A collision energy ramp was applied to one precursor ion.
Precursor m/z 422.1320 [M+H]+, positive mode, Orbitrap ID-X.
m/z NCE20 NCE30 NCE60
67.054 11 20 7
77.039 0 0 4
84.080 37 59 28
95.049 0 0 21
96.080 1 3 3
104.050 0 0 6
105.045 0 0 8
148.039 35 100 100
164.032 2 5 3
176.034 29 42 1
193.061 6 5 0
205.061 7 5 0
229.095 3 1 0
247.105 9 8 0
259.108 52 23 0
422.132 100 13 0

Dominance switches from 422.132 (C20H19F3N3O4+) to 148.039 (C8H6NO2+) across the collision energy range.
{"fragments": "259.108 C14H15N2O3+; 176.034 C9H6NO3+; 148.039 C8H6NO2+; 95.049 C6H7O+; 84.080 C5H10N+; 67.054 C5H7+", "formula": "C20H18F3N3O4", "smiles": "O=C(Cn1c(=O)oc2ccccc21)N1CCC(COc2cccc(C(F)(F)F)n2)C1"}
